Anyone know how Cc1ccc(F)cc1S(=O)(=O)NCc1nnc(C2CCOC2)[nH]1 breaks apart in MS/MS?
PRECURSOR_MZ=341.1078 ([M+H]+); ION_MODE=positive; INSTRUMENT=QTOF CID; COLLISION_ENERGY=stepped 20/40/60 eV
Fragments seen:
intense [>30%]: 341.1089 [C14H18FN4O3S+],122.0719,109.0452 [C7H6F+]. moderate [5-30%]: 152.0824,83.0291,68.0494. faint [<5%]: 134.0719,108.0561 [C5H6N3+],323.0977 [C14H16FN4O2S+].
